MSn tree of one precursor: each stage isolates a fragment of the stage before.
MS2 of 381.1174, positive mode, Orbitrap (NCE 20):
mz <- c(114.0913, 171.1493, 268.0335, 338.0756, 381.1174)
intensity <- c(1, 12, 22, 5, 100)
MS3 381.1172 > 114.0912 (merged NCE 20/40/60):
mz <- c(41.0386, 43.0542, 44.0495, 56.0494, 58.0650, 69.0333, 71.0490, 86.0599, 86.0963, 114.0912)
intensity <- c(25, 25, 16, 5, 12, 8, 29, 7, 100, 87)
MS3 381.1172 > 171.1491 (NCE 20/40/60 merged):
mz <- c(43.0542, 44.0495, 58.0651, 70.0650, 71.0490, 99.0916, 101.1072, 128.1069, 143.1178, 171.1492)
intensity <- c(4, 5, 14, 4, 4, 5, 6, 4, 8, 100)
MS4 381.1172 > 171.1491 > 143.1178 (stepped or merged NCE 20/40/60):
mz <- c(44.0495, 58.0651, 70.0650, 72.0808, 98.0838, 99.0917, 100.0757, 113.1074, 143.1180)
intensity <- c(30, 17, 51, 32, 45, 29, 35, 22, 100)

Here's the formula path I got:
C18H26BrN2O2+ -(C12H14BrNO)-> C6H12NO+
C18H26BrN2O2+ -(C9H7BrO)-> C9H19N2O+ -(C2H4)-> C7H15N2O+
Adduct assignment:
[M+H]+
Neutral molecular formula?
C18H25BrN2O2
Structure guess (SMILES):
O=C(CCc1ccccc1Br)N1CCCN(C2CCOC2)CC1
Substance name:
3-(2-bromophenyl)-1-[4-(oxolan-3-yl)-1,4-diazepan-1-yl]propan-1-one
